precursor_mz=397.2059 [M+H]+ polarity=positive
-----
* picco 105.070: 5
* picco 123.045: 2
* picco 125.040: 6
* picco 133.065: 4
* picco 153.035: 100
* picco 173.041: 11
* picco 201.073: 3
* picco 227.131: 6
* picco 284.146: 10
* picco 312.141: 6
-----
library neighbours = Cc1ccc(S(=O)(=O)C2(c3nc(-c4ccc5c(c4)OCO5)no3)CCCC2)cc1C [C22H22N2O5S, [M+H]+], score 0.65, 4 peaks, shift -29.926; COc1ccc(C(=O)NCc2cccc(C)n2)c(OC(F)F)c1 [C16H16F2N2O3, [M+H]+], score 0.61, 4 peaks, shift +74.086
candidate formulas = C19H26F2N4O3 (+3.3 ppm), C16H31Cl2FN6 (+3.8 ppm), C17H28F4N4S (+3.9 ppm), C17H25F5N4O (+9.5 ppm); 76 CHNOPSFCl formulas within 10 ppm
formula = C19H26F2N4O3
rdbe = 8
smiles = CCOc1cccc(CN2CCCC(c3nc(N(C)C)no3)C2)c1OC(F)F
instrument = Bruker timsTOF Pro 2
collision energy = 40 eV
ccs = 195.9
